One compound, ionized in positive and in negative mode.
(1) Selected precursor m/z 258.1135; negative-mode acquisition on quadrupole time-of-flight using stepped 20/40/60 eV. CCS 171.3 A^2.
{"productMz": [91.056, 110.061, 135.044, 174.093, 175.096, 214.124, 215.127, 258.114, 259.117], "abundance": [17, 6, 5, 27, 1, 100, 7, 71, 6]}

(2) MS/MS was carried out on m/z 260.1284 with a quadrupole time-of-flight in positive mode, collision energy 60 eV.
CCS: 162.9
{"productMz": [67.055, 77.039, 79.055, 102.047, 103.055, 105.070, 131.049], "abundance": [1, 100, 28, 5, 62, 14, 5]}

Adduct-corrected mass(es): 259.1208 from 258.1135 as [M-H]-; 259.1211 from 260.1284 as [M+H]+.
{"formula": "C15H17NO3", "fragments": "from the [M+H]+ precursor, 131.049 C9H7O+; 105.070 C8H9+; 103.055 C8H7+; 79.055 C6H7+; 77.039 C6H5+", "smiles": "O=C(O)c1ccc(CCNC(=O)C2CC=CC2)cc1"}
